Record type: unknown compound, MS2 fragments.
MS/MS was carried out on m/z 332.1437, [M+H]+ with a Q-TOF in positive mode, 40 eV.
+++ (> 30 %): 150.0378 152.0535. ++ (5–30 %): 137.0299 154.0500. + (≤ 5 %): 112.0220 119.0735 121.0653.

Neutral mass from [M+H]+: 332.1437 - 1.0073 = 331.1364 Da.
formula_candidates=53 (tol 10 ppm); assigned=C17H21N3O2S; error=+2.9 ppm; rdbe=9
Going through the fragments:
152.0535 C8H10NS+, loss of C9H12N2O2
150.0378 C8H8NS+, loss of C9H14N2O2
137.0299 C7H7NS+, loss of C10H15N2O2
121.0653 C8H9O+, loss of C9H13N3OS
112.0220 C5H6NS+, loss of C12H16N2O2
All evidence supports C17H21N3O2S with the connectivity C(CNC(=O)NC(c1nc(C)cs1)C1CC1)c1ccc(O)cc1.
